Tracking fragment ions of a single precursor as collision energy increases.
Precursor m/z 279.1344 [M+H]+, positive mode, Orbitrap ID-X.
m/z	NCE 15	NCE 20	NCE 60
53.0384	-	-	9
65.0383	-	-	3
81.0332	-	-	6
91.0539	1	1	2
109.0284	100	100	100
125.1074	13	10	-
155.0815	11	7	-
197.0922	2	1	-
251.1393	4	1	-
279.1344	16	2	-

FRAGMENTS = 155.0815 C7H11N2O2+, 125.1074 C7H13N2+, 109.0284 C6H5O2+
FORMULA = C14H18N2O4
SMILES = CCCN(C(=O)c1occc1C)C1CC(=O)N(C)C1=O
